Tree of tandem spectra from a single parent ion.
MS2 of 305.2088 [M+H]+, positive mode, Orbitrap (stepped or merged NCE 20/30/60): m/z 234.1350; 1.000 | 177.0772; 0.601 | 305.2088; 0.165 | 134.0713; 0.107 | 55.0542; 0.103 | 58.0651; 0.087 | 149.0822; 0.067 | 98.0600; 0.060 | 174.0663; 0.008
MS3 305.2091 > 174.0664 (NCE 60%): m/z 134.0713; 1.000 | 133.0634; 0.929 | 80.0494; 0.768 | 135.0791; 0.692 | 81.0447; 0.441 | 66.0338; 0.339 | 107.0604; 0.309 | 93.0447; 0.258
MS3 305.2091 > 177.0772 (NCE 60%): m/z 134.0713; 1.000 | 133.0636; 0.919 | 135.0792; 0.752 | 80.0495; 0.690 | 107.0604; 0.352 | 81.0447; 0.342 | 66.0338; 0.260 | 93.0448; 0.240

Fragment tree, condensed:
C15H25N6O+ -(C6H17N3)-> C9H8N3O+
C15H25N6O+ -(C7H16N2)-> C8H9N4O+
What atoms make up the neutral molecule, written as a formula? C15H24N6O. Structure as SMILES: C1CN(c2nccc(CNC(=O)N3CCCC3)n2)CCN1C.
